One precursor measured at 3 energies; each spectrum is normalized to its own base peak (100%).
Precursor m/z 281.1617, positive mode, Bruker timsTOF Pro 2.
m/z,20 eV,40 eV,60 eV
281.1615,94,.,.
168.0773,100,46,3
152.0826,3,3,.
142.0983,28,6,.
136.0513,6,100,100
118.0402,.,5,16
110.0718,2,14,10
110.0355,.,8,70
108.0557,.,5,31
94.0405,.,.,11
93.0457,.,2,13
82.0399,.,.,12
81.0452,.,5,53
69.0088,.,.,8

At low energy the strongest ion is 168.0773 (C7H10N3O2+), but at high energy 136.0513 (C6H6N3O+) outgrows it.
- Precursor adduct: [M+H]+
- Which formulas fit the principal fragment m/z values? 168.0773 C7H10N3O2+; 142.0983 C6H12N3O+; 136.0513 C6H6N3O+; 118.0402 C6H4N3+; 110.0718 C5H8N3+; 110.0355 C4H4N3O+; 108.0557 C5H6N3+; 94.0405 C4H4N3+
- MolecularFormula: C13H20N4O3
- Compound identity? N-(cyclobutylmethyl)-N'-[1-(2-methoxyethyl)-1H-pyrazol-3-yl]ethanediamide
- Write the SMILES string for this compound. O=C(NCC1CCC1)C(=O)Nc1ccn(CCOC)n1
